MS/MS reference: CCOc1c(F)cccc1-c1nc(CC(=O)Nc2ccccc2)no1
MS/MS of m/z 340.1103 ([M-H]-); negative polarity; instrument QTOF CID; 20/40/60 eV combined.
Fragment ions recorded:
340.1113 (100), 294.0697 (41), 200.0470 (39), 312.0795 (31), 174.0672 (27), 173.0596 (14), 203.0269 (8), 111.0254 (7)
Ion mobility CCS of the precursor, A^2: 180.8
